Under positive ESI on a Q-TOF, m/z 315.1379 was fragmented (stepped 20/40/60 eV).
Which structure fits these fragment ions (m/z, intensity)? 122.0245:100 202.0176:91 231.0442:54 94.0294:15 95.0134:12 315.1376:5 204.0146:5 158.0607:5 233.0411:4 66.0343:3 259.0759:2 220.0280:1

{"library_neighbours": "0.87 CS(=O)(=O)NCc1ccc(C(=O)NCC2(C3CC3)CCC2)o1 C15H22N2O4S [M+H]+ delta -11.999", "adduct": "[M+H]+", "formula": "C14H22N2O4S", "fragments": "231.0442 C8H11N2O4S+, 202.0176 C7H8NO4S+, 158.0607 C10H8NO+, 122.0245 C6H4NO2+, 95.0134 C5H3O2+, 94.0294 C5H4NO+", "smiles": "CC1(C)CN(C(=O)c2ccc(CNS(C)(=O)=O)o2)C1(C)C"}
